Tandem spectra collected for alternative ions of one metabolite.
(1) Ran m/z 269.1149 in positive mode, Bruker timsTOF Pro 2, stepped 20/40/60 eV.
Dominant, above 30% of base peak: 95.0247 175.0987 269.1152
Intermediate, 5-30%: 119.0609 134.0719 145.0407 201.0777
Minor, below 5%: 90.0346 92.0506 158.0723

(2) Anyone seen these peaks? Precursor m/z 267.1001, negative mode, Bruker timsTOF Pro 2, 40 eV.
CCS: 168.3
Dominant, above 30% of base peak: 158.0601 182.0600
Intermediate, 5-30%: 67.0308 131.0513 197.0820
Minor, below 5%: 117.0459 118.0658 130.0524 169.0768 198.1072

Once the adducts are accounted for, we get 268.1076 from 269.1149 as [M+H]+; 268.1074 from 267.1001 as [M-H]-.
Question: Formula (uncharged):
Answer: C13H12N6O
Question: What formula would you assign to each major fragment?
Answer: from the [M-H]- precursor, 67.0308 C3H3N2-
Question: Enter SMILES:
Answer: Cn1cnc(-c2ccc(NC(=O)c3cc[nH]n3)cc2)n1
